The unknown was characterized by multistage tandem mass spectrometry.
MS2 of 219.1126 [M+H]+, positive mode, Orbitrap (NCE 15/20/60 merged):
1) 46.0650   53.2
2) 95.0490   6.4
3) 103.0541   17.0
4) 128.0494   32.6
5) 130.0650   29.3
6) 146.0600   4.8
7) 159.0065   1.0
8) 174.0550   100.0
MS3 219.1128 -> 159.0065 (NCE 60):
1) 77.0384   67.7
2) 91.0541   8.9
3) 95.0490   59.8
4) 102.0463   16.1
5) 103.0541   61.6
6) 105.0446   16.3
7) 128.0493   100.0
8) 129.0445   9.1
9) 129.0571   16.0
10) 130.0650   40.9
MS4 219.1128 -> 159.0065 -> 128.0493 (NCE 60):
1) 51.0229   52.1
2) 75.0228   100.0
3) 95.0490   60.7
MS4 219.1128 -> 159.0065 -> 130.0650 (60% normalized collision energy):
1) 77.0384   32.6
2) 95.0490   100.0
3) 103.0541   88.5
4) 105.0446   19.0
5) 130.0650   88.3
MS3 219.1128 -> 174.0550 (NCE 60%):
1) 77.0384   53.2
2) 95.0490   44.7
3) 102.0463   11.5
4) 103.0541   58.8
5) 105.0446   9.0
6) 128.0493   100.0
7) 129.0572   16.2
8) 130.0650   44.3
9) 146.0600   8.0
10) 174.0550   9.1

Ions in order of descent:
C12H15N2O2+ -(C2H7N)-> C10H8NO2+
1. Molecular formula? C12H14N2O2
2. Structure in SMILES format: CN(C)Cc1c[nH]c2cc(C(=O)O)ccc12
